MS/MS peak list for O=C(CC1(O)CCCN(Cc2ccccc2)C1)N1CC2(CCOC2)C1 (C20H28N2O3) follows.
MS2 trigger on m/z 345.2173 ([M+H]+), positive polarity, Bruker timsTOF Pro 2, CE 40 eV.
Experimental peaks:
tall (above 30% of base peak): [91.0546 [C7H7+] / 186.1285 [C13H16N+]]
medium (5-30%): [96.0813 [C6H10N+] / 214.1233 [C14H16NO+] / 327.2074 [C20H27N2O2+]]
short (below 5%): [120.0815 [C8H10N+] / 123.0681 [C7H9NO+] / 190.1233 [C12H16NO+] / 208.1347 [C12H18NO2+] / 220.1346 [C13H18NO2+] / 232.1331 [C14H18NO2+] / 236.1512 [C13H20N2O2+]]
Collision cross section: 186.8
